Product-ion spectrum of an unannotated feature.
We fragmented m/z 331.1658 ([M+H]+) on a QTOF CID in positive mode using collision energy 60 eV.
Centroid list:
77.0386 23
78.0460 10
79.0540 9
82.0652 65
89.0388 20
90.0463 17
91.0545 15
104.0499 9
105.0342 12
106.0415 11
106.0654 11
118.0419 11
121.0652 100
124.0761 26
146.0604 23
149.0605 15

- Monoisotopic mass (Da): 330.1580
- Molecular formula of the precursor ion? C18H23N2O4+
- Peak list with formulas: 146.0604 C9H8NO+, 124.0761 C7H10NO+, 121.0652 C8H9O+, 82.0652 C5H8N+, 77.0386 C6H5+
- m/z 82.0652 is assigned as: C5H8N+
- What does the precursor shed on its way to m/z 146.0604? C9H15NO3
- Fingerprint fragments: 105.0342 = benzoyl; 91.0545 = benzyl/tropylium; 77.0386 = phenyl
- What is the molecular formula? C18H22N2O4
- Double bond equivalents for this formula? 9
- Notes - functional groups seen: ester; amide; methoxy; benzene ring
- Write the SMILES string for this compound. C(C(=O)NCc1ccc(C(=O)OC)cc1)C(C)c1c(C)noc1C
